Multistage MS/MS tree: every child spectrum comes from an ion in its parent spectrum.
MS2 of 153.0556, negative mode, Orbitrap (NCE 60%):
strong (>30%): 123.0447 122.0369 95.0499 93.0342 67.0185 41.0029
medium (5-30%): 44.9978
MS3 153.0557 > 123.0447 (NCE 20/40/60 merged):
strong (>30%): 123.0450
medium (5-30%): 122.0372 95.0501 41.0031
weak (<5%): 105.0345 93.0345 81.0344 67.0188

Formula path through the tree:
C8H9O3- -(CH2O)-> C7H7O2-
- What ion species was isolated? [M-H]-
- What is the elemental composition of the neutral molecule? C8H10O3
- What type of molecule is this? Tyrosols and derivatives
- Give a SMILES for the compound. OCCc1ccc(O)c(O)c1
- Chemical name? Hydroxytyrosol
